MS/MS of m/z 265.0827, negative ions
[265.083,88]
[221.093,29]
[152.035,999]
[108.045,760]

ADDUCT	[M-H]-
NEUTRAL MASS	266.0903
FORMULA	C12H14N2O5
PRECURSOR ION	C12H13N2O5-
FRAGMENTS	152.035 C7H6NO3-, 108.045 C6H6NO-
GROUPS	carboxylic acid; amide; morpholine
SMILES	O=C(O)C1COCCN1C(=O)c1coc(C2CC2)n1
INSTRUMENT	Bruker timsTOF Pro 2
COLLISION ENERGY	20/40/60 eV combined
CCS	166.1
